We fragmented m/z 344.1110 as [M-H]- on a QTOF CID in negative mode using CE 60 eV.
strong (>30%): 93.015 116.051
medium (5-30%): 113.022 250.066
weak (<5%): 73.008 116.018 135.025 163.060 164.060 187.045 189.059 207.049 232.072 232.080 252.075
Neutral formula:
C19H17F2NO3
Molecular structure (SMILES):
O=C(O)Cc1cccc(C(=O)NC2(c3c(F)cccc3F)CCC2)c1
Best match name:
2-(3-{[1-(2,6-difluorophenyl)cyclobutyl]carbamoyl}phenyl)acetic acid
